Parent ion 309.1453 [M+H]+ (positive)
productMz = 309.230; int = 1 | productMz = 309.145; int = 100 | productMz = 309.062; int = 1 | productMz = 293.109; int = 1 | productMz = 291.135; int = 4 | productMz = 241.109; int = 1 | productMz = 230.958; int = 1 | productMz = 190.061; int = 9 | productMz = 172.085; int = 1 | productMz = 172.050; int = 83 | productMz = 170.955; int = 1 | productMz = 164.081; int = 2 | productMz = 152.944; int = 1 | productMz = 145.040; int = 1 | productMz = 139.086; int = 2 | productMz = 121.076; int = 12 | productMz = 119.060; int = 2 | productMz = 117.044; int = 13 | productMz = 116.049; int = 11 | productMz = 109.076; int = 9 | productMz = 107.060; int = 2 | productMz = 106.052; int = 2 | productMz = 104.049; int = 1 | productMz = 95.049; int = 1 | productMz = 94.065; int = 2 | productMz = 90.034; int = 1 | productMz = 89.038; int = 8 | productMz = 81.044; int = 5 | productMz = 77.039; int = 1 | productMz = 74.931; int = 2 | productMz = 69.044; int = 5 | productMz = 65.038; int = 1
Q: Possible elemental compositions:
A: C16H24N2S2 (-0.2 ppm), C16H16N6O (-1.7 ppm), C8H18ClFN10 (-2.7 ppm), C10H21ClF4N4 (-3.5 ppm); 17 CHNOPSFCl formulas within 5 ppm
Q: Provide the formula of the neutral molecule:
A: C16H16N6O
Q: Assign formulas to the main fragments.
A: 172.050 C9H6N3O+, 121.076 C7H9N2+, 117.044 C7H5N2+
Q: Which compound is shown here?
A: 4-{3-[(1H-imidazol-1-yl)methyl]azetidine-1-carbonyl}-2-phenyl-2H-1,2,3-triazole
Q: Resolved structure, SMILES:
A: O=C(c1cnn(-c2ccccc2)n1)N1CC(Cn2ccnc2)C1
Q: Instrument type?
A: Orbitrap ID-X
Q: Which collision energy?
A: NCE 20/45/60 merged
